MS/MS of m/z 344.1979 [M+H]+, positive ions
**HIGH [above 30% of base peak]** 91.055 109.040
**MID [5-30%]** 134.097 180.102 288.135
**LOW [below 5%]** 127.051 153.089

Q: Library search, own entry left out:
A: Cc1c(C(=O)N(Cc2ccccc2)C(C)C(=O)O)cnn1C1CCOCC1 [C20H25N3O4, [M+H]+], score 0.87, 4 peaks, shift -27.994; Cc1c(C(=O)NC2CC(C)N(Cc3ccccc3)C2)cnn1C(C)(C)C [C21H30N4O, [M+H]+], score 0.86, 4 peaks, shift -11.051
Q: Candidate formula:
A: C19H25N3O3
Q: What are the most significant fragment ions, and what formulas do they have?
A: 134.097 C9H12N+; 109.040 C5H5N2O+; 91.055 C7H7+
Q: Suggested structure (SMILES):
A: Cc1c(C(=O)N(Cc2ccccc2)C(C)C(=O)O)cnn1C(C)(C)C
Q: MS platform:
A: Bruker timsTOF Pro 2
Q: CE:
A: 40 eV
Q: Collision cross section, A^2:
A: 181.1
